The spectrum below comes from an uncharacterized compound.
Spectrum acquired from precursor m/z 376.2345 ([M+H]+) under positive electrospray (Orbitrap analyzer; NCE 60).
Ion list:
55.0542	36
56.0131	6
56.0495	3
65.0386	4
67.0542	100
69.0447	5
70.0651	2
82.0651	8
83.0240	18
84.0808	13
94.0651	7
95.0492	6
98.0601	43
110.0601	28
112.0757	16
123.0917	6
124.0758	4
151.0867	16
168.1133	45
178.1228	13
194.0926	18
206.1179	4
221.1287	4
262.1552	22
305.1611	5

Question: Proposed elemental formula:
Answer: C19H29N5O3
Question: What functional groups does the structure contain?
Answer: amide, urea, piperidine, pyrrolidine
Question: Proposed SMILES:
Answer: Cc1noc(C2CCN(C(=O)C3CCN(C(=O)N4CCCC4)CC3)CC2)n1
